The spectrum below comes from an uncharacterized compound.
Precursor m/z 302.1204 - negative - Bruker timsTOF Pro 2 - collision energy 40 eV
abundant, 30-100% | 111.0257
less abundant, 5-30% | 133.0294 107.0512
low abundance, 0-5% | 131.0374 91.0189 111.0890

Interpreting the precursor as [M-H]- gives M = 302.1204 + 1.0073, i.e. 303.1277 Da.
Of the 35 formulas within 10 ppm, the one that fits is C17H18FNO3 (+2.0 ppm, RDBE 9).
What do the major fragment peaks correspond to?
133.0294 C8H5O2-, loss of C9H12FNO
131.0374 C8H5NO-, loss of C9H12FO2
111.0257 C6H4FO-, loss of C11H13NO2
91.0189 C6H3O-, loss of C11H14FNO2
Substructures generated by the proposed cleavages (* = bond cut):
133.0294 *C(=O)Cc1ccccc1O
131.0374 *NC(=O)Cc1ccccc1*
111.0257 *Oc1ccccc1F
91.0189 *c1ccccc1O
Everything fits CC(CNC(=O)Cc1ccccc1O)Oc1ccccc1F, a C17H18FNO3 molecule.
